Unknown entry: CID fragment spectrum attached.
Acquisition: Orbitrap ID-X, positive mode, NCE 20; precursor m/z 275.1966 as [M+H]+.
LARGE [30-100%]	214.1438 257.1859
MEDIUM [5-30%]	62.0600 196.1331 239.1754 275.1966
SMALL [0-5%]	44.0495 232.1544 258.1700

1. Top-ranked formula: C13H26N2O4
2. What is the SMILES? O=C(CCCCCCCC(=O)NCCO)NCCO
3. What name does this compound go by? Adelmidrol
